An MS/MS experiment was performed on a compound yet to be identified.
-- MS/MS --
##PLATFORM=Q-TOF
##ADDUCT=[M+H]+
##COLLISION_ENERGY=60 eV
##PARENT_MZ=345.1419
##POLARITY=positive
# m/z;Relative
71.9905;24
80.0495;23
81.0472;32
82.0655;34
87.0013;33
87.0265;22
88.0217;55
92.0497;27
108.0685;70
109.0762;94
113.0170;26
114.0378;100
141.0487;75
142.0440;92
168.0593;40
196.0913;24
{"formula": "C14H24N4O2S2", "smiles": "CCc1nsc(N2CCCC(S(=O)(=O)NC3CCCC3)C2)n1"}
